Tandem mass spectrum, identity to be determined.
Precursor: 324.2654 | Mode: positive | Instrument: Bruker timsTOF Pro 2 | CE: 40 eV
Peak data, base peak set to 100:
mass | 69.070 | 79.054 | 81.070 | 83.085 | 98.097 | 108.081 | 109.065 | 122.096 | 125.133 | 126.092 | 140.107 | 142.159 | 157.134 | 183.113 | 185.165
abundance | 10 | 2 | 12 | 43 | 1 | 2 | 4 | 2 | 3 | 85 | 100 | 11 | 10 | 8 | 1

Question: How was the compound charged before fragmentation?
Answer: [M+H]+
Question: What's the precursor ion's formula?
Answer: C18H34N3O2+
Question: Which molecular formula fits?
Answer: C18H33N3O2
Question: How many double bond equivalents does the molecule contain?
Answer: 4
Question: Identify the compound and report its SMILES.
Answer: C1(CNC(=O)NC2CCC(C(=O)NC)CC2)CCCCC1CC
